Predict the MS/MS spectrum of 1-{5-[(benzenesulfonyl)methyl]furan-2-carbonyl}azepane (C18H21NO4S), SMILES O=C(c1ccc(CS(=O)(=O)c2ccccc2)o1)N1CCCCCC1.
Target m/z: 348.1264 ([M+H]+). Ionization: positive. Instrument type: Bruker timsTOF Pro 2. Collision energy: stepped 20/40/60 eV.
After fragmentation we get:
[
{81.034, 0.39} [C5H5O+]
{108.021, 0.05} [C6H4O2+]
{178.123, 0.17} [C11H16NO+]
{206.119, 1.00} [C12H16NO2+]
{348.128, 0.34} [C18H22NO4S+]
]
